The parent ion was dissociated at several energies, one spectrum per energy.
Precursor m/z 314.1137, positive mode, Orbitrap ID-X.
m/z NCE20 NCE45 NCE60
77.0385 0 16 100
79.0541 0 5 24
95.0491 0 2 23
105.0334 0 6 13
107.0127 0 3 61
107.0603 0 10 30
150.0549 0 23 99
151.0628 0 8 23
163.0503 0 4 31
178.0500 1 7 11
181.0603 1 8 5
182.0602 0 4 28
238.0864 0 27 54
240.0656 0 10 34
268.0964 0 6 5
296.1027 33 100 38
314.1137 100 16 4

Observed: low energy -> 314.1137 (C16H16N3O4+) base peak; high energy -> 77.0385 (C6H5+) base peak.
Ionized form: [M+H]+
Which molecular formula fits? C16H15N3O4
Proposed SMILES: O=C(Nc1ccc2c(c1)OCCO2)c1cc2c(nn1)CCOC2
